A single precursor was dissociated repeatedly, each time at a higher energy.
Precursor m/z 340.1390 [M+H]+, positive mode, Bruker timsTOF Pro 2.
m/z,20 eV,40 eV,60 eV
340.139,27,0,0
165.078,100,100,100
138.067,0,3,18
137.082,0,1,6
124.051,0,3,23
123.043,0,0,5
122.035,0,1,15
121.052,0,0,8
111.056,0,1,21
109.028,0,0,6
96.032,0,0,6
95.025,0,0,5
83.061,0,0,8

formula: C15H16F3N5O
smiles: CN(Cc1cc(F)c(F)c(F)c1)C(=O)Nc1cncnc1N(C)C
